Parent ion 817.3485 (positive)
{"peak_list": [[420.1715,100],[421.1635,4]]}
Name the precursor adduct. [2M+Na]+. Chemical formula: C22H24FN3O3. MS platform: Bruker timsTOF Pro 2. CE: 20 eV. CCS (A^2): 282.5.
